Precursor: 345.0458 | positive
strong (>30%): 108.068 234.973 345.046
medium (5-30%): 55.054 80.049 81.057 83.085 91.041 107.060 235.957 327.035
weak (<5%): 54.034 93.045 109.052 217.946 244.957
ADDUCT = [M+H]+
NEUTRAL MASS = 344.0386
FORMULA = C13H17IN2O
PRECURSOR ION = C13H18IN2O+
FRAGMENTS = 327.035 C13H16IN2+; 234.973 C6H8IN2+; 108.068 C6H8N2+; 107.060 C6H7N2+; 83.085 C6H11+; 81.057 C5H7N+; 80.049 C5H6N+; 55.054 C4H7+
NEUTRAL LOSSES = H2O (water) to 327.035
GROUPS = amide, pyridine
SMILES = Cc1nc(NC(=O)C2CCCCC2)ccc1I
INSTRUMENT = Orbitrap ID-X, MSn scans merged into one pseudo-MS2
COLLISION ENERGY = NCE 20/40/45/60 merged
